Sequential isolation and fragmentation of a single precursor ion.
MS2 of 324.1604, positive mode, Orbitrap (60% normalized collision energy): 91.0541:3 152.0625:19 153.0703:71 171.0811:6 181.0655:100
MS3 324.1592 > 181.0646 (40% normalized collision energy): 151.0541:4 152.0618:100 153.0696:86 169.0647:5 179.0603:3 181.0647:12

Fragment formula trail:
C20H22NO3+ -(C7H13NO2)-> C13H9O+
The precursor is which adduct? [M+H]+
Suggest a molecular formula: C20H21NO3
What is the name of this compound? methyl 1-([1,1'-biphenyl]-4-ylcarbonyl)-3-piperidinecarboxylate
Structure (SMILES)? COC(=O)C1CCCN(C(=O)c2ccc(-c3ccccc3)cc2)C1
